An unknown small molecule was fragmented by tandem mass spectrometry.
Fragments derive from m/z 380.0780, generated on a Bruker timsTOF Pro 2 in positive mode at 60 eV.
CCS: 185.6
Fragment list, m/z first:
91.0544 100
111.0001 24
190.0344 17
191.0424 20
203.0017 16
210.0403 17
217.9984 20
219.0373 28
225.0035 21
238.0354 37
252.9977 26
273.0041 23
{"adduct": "[M+H]+", "neutral_mass": "379.0699", "formula": "C18H13ClF3N3O", "smiles": "c1(NC(=O)c2cnn(-c3ccc(Cl)cc3)c2C(F)(F)F)ccccc1C"}
